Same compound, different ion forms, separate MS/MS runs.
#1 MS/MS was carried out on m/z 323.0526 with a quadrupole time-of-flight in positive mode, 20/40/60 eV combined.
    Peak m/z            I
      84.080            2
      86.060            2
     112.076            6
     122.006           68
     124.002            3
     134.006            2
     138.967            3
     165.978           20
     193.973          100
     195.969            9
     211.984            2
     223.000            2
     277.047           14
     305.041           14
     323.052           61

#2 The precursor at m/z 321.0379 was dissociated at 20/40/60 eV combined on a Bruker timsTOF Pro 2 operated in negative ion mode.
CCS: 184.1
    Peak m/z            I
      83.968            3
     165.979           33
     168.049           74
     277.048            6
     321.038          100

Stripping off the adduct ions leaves 322.0453 from 323.0526 as [M+H]+; 322.0452 from 321.0379 as [M-H]-.
Formula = C14H14N2O3S2
Fragments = from the [M-H]- precursor, 277.048 C13H13N2OS2-, 165.979 C7H4NS2-
Name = 1-[2-(thiophen-2-yl)-1,3-thiazole-4-carbonyl]piperidine-4-carboxylic acid
Smiles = O=C(O)C1CCN(C(=O)c2csc(-c3cccs3)n2)CC1
